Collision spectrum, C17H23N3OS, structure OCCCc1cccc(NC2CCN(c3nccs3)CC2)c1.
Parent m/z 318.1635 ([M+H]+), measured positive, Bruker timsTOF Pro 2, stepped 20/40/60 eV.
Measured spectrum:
s over 30% | 113.0175 [C4H5N2S+] 167.0646 [C8H11N2S+] 318.1642 [C17H24N3OS+]
m 5 to 30% | 86.0066 [C3H4NS+] 139.0332 [C6H7N2S+] 155.0644 [C7H11N2S+]
w up to 5% | 111.0017 [C4H3N2S+]
